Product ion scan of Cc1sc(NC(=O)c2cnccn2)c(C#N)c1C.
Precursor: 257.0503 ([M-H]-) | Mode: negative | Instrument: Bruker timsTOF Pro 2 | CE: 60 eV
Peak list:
- 64.005 | 15
- 65.014 | 100
- 74.002 | 14
- 79.029 | 24
- 81.975 | 10
- 89.014 | 17
- 89.016 | 10
- 92.037 | 9
- 110.008 | 7
- 115.029 | 34
- 116.036 | 59
- 117.046 | 79
- 122.006 | 18
- 123.016 | 16
- 124.009 | 15
- 145.039 | 8
- 149.018 | 25
- 150.024 | 30
- 241.019 | 8
CCS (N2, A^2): 158.0
